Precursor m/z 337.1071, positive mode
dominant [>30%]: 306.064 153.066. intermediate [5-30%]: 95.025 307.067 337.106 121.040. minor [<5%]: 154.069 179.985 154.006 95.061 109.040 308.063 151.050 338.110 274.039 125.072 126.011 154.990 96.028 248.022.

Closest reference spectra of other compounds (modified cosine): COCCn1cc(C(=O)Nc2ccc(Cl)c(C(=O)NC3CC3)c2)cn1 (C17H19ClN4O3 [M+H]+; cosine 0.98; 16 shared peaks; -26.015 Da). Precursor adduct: [M+H]+. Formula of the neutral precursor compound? C15H17ClN4O3. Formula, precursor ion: C15H18ClN4O3+. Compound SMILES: C(COC)n1cc(C(=O)Nc2ccc(Cl)c(C(=O)NC)c2)cn1. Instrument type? Bruker timsTOF Pro 2. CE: stepped 20/40/60 eV. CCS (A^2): 176.6.
